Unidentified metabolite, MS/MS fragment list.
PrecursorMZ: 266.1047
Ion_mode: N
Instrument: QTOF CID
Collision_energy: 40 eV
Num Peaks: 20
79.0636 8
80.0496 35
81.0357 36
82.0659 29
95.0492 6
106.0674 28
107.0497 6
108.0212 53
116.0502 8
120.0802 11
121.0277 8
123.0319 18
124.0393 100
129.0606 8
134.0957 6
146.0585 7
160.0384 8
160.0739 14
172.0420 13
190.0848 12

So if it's [M-H]-, the molecule itself is 266.1047 + 1.0073 = 267.1120 Da.
Mass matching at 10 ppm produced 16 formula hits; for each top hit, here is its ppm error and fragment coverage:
C14H13N5O -0.1 ppm, 87%
C11H14FN5O2 -4.4 ppm, 92%
C13H17NO5 +4.9 ppm, 91%
C11H19F2NO2S +5.7 ppm, 87%
C8H15F2N5O3 -8.7 ppm, 87%
Candidate C13H17NO5 preferred (+4.9 ppm, RDBE 6); candidates such as C11H14FN5O2 achieve the same coverage only with more heteroatom kinds.
Working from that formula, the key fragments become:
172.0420 C10H6NO2-, loss of C3H10O3
124.0393 C6H6NO2-, loss of C7H10O3
108.0212 C6H4O2-, loss of C7H12NO3
106.0674 C7H8N-, loss of C6H8O5
82.0659 C5H8N-, loss of C8H8O5
81.0357 C5H5O-, loss of C8H11NO4
80.0496 C5H6N-, loss of C8H10O5
Compound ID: 2-(methoxymethyl)-1-(3-methylfuran-2-carbonyl)pyrrolidine-2-carboxylic acid; molecular formula C13H17NO5; SMILES COCC1(C(=O)O)CCCN1C(=O)c1occc1C
WARNING: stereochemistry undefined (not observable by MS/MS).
